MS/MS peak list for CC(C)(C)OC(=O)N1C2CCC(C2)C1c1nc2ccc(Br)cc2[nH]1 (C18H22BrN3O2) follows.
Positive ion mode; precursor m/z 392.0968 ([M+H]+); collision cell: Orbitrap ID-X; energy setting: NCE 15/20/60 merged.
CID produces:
68.0494 26 C4H6N+
96.0807 86 C6H10N+
118.0526 3 C7H6N2+
196.9710 69 C7H6BrN2+
208.9712 3 C8H6BrN2+
275.0184 3 C13H12BrN2+
292.0445 73 C13H15BrN3+
336.0338 100 C14H15BrN3O2+
392.0963 11 C18H23BrN3O2+
